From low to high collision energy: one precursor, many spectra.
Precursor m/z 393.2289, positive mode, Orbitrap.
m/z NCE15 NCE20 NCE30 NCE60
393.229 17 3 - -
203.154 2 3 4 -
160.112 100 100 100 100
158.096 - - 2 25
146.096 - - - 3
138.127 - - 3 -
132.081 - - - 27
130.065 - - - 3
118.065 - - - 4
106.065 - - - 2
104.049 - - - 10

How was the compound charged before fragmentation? [M+H]+
Annotate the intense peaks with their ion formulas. 160.112 C11H14N+, 158.096 C11H12N+, 132.081 C9H10N+, 104.049 C7H6N+
What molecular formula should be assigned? C23H28N4O2
Propose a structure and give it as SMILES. CCn1c(CN(C)C2CCCN(c3ccccc3)C2)nc2cc(C(=O)O)ccc21
